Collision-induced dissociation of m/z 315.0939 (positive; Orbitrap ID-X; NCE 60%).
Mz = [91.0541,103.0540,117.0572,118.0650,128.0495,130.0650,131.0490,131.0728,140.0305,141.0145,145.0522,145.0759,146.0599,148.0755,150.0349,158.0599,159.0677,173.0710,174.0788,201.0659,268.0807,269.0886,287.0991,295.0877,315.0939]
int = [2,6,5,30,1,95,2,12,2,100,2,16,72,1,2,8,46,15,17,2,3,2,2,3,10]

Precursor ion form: [M+H]+
Single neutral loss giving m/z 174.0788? C7H3F2O
Top-ranked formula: C17H12F2N2O2
Does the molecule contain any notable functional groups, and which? amide, benzene ring, pyridine, furan, aryl fluoride
Can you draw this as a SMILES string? O=C(NCc1ccnc(-c2ccco2)c1)c1c(F)cccc1F
